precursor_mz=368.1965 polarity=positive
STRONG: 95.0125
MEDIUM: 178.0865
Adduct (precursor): [M+H]+
What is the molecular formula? C21H25N3O3
Proposed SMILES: CN1CCN(C(=O)C2CCCCN2C(=O)c2ccco2)Cc2ccccc21
Which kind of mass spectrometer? Orbitrap ID-X
CE: NCE 60
